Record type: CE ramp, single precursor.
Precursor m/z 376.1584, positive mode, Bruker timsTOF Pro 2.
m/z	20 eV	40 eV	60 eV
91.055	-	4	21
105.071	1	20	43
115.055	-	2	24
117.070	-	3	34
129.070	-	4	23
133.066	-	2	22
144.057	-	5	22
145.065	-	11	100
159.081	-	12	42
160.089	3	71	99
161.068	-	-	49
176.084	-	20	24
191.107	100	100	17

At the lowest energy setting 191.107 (C12H15O2+) is the base peak; at the highest, 145.065 (C10H9O+) is.
Q: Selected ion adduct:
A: [M+H]+
Q: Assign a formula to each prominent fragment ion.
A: 191.107 C12H15O2+, 176.084 C11H12O2+, 160.089 C11H12O+, 159.081 C11H11O+, 145.065 C10H9O+, 144.057 C10H8O+, 133.066 C9H9O+, 129.070 C10H9+
Q: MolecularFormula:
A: C20H25NO4S
Q: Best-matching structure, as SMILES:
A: c1(OC)cc(C2CCCN2S(=O)(=O)c2cc(C)ccc2C)ccc1OC
Q: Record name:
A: 2-(3,4-dimethoxyphenyl)-1-(2,5-dimethylbenzenesulfonyl)pyrrolidine
